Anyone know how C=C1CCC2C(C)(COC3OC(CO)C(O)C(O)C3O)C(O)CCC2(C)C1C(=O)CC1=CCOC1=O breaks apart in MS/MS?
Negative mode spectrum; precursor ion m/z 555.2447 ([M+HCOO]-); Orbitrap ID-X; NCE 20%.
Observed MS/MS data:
71.013 | 13 C3H3O2-; 73.029 | 6 C3H5O2-;
101.024 | 19 C4H5O3-; 113.024 | 11 C5H5O3-;
161.045 | 17 C6H9O5-; 303.194 | 20 C19H27O3-;
347.183 | 15 C20H27O5-; 509.237 | 100 C26H37O10-
